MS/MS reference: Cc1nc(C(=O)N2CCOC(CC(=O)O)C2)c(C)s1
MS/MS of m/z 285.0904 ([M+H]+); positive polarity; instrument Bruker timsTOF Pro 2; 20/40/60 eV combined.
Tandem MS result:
m/z 70.9958(5); 98.9907(18); 110.0609(9); 128.0709(2); 140.0175(100); 158.0277(8); 225.0699(4); 285.0910(18)
